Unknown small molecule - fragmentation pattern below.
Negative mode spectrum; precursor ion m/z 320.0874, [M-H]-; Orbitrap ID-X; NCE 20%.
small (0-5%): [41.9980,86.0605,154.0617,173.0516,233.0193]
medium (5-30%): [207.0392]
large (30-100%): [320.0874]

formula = C15H16FN3O2S
smiles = O=C(Nc1ncc(Cc2cccc(F)c2)s1)N1CCOCC1
